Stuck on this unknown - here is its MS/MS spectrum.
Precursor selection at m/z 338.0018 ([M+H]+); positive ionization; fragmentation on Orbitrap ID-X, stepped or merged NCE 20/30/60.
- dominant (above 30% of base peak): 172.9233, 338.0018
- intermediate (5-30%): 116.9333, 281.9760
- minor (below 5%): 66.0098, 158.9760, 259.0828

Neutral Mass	336.9950
Precursor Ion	C14H13BrNO4+
Fragments	281.9760 C11H9BrNO3+, 172.9233 C5H2BrO2+, 116.9333 C3H2Br+, 66.0098 C4H2O+
Formula	C14H12BrNO4
Rdbe	9
Groups	ester; amide; benzene ring; furan; aryl bromide
Smiles	c1cc(OC(=O)c2ccc(Br)o2)ccc1NC(=O)CC
